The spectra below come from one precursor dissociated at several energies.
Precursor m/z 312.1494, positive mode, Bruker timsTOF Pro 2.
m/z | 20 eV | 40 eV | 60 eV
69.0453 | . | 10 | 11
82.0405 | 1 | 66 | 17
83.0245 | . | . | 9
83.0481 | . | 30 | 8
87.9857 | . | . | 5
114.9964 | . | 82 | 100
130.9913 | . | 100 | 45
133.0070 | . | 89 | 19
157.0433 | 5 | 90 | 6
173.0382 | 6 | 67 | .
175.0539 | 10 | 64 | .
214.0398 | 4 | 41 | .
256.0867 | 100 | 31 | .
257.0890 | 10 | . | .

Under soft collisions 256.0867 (C9H14N5O2S+) leads; under hard collisions 114.9964 (C3H3N2OS+) leads.
adduct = [M+H]+
fragments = 256.0867 C9H14N5O2S+; 214.0398 C6H8N5O2S+; 175.0539 C6H11N2O2S+; 173.0382 C6H9N2O2S+; 157.0433 C6H9N2OS+; 133.0070 C3H5N2O2S+; 130.9913 C3H3N2O2S+; 114.9964 C3H3N2OS+
formula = C13H21N5O2S
smiles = c1c(S(=O)(=O)Nc2cnn(C(C)(C)C)c2)cnn1C(C)C
